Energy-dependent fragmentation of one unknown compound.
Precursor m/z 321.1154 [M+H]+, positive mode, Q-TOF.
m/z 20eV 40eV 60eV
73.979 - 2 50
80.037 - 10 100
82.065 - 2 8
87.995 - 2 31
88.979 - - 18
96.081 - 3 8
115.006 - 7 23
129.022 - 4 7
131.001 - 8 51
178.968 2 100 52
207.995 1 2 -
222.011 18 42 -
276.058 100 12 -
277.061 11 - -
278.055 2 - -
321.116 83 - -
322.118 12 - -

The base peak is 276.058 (C10H15ClN3O2S+) when the collision energy is low and 80.037 (C4H4N2+) when it is high.
Which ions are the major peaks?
276.058 C10H15ClN3O2S+; 222.011 C6H9ClN3O2S+; 178.968 C4H4ClN2O2S+; 115.006 C4H4ClN2+; 80.037 C4H4N2+
Which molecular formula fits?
C12H21ClN4O2S
Structure, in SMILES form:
CN(C)C1CCCN(S(=O)(=O)c2c(Cl)cnn2C)CC1
